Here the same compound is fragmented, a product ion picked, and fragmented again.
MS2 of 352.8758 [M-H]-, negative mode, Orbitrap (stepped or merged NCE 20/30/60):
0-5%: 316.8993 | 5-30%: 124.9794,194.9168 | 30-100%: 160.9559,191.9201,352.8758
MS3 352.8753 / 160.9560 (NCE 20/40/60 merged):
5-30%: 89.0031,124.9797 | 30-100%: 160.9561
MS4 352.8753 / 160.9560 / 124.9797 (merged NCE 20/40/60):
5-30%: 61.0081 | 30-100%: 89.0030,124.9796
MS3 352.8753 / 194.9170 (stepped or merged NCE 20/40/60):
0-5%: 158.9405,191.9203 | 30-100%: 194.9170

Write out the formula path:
C12H5Cl4O2S-, minus C6H2Cl2OS gives C6H3Cl2O-, minus ClH gives C6H2ClO-
- What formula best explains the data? C12H6Cl4O2S
- Class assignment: Organosulfur compounds > Thioethers > Aryl thioethers
- Candidate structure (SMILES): Oc1c(Cl)cc(Cl)cc1Sc1cc(Cl)cc(Cl)c1O
- Best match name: bithionol
